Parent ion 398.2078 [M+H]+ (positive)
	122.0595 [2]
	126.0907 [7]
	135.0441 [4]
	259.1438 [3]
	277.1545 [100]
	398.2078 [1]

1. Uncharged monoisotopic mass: 397.2002
2. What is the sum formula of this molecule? C22H27N3O4
3. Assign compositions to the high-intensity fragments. 277.1545 C15H21N2O3+, 135.0441 C8H7O2+, 126.0907 C7H12NO+
4. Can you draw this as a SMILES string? Cc1cc(C)c(C(=O)N2CCC(CC(=O)NCc3ccc4c(c3)OCO4)CC2)[nH]1
5. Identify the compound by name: N-[(2H-1,3-BENZODIOXOL-5-YL)METHYL]-2-[1-(3,5-DIMETHYL-1H-PYRROLE-2-CARBONYL)PIPERIDIN-4-YL]ACETAMIDE
6. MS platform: Orbitrap ID-X
7. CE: NCE 20%
